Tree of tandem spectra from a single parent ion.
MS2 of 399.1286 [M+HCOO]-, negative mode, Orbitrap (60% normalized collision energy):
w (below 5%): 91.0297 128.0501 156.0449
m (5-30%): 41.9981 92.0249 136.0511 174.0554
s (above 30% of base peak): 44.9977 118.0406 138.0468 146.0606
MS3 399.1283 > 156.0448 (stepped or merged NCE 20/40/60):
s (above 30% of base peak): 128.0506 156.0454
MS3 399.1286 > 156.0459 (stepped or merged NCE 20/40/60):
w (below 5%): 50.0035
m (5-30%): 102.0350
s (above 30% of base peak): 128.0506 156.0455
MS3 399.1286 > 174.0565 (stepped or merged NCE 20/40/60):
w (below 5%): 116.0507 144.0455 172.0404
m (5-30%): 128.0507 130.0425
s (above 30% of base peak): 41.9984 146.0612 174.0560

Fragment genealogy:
C17H18F3N4O4- -(C7H12F3N3O3)-> C10H6NO-
C17H18F3N4O4- -(C7H12F3N3O3)-> C10H6NO-
C17H18F3N4O4- -(C7H10F3N3O2)-> C10H8NO2-
- What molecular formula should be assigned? C16H17F3N4O2
- SMILES: FC(F)(F)Cn1ccnc1CNC(=O)NC1c2ccccc2CC1O
